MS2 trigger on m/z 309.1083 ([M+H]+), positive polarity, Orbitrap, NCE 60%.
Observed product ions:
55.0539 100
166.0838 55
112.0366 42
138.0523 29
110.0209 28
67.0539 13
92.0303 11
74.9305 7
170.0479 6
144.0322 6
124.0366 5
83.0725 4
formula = C12H16ClF3N4
smiles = CN(c1ncc(Cl)cn1)C1CCN(CC(F)(F)F)CC1
name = 5-chloro-N-methyl-N-[1-(2,2,2-trifluoroethyl)piperidin-4-yl]pyrimidin-2-amine
